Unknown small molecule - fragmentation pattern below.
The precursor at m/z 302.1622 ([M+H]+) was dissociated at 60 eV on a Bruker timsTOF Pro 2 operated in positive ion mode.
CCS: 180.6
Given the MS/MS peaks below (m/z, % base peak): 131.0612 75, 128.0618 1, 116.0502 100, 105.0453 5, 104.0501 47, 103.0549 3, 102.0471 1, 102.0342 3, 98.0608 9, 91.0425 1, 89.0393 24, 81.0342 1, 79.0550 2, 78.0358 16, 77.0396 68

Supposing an [M+H]+ ion, M works out to 302.1622 - 1.0073 = 301.1549 Da.
Mass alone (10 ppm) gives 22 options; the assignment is C15H19N5O2, error +3.5 ppm, RDBE 9.
Sub-formulas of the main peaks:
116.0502 C8H6N+, loss of C7H14N4O2
104.0501 C7H6N+, loss of C8H14N4O2
89.0393 C7H5+, loss of C8H15N5O2
78.0358 C5H4N+, loss of C10H16N4O2
77.0396 C6H5+, loss of C9H15N5O2; phenyl
These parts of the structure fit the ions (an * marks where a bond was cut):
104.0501 *NCc1ccc(*)cc1
89.0393 *Cc1ccc(*)cc1
77.0396 *c1ccc(*)cc1
The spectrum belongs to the C15H19N5O2 compound CCOC1CC(C(=O)NCc2ccc(-c3nnn[nH]3)cc2)C1.
